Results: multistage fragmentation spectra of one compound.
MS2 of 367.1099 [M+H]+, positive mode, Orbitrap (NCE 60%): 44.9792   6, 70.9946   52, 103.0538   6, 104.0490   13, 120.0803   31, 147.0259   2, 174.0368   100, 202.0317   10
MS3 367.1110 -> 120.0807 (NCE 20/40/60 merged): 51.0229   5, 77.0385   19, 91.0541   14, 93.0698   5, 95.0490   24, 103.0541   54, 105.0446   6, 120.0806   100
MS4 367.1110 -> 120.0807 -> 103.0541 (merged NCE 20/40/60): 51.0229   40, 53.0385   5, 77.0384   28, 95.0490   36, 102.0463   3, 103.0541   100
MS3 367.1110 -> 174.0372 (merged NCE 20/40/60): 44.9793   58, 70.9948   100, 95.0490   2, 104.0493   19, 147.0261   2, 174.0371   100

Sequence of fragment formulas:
C20H19N2O3S+ -(C12H9NO3S)-> C8H10N+ -(H3N)-> C8H7+
C20H19N2O3S+ -(C10H11NO3)-> C10H8NS+
- Give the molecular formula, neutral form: C20H18N2O3S
- In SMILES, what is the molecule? O=C(Cc1csc(-c2ccccc2)n1)NC(Cc1ccccc1)C(=O)O
